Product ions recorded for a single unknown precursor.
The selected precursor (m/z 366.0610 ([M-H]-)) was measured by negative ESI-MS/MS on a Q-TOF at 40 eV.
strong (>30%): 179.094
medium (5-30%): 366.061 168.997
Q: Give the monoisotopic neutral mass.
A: 367.0670
Q: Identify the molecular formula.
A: C15H15ClFN5OS
Q: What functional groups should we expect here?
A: secondary amine, urea, benzene ring, piperidine, piperazine, aryl fluoride, aryl chloride
Q: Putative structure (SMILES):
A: O=C(Nc1nnc(-c2c(F)cccc2Cl)s1)N1CC2CCC1CN2
